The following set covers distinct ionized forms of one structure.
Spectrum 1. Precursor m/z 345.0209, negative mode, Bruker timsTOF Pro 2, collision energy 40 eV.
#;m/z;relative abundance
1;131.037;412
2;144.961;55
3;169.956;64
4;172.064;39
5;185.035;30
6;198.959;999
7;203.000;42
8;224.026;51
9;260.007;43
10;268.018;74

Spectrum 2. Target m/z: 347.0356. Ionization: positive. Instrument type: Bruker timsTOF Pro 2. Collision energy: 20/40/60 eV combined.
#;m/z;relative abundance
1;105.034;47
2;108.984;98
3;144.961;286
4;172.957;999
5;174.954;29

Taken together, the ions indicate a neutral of 346.0282 from 345.0209 as [M-H]-, 346.0283 from 347.0356 as [M+H]+.
Q: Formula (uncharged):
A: C17H12Cl2N2O2
Q: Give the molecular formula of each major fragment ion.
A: from the [M-H]- precursor, 203.000 C10H4ClN2O-; 185.035 C10H5N2O2-; 172.064 C10H8N2O-; 169.956 C7H2Cl2N-; 144.961 C6H3Cl2-
Q: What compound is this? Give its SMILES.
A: Cc1noc(-c2ccccc2)c1NC(=O)c1ccc(Cl)cc1Cl
